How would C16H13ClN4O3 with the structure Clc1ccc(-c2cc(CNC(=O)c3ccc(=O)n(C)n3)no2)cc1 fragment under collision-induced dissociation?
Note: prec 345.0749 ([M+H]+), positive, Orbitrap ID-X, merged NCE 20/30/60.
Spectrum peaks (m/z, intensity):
strong (>30%): 137.0342 155.0446 166.0607
medium (5-30%): 53.0384 95.0124 109.0278 109.0392 138.9945 164.0260 210.0314 345.0739
